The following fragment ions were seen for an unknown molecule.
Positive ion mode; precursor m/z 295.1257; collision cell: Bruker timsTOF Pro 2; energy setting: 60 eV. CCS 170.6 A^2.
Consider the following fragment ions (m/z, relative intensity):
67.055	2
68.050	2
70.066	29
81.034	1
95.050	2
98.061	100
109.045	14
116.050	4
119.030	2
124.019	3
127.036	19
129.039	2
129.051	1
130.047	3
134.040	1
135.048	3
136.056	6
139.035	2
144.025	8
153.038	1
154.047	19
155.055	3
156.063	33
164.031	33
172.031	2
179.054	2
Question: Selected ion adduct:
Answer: [M+H]+
Question: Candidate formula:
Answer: C15H16F2N2O2
Question: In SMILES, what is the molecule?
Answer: N1C(=O)CCCC1CC(=O)N1CCc2c(F)cc(F)cc21
Question: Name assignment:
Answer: 6-[2-(4,6-difluoro-2,3-dihydro-1H-indol-1-yl)-2-oxoethyl]piperidin-2-one
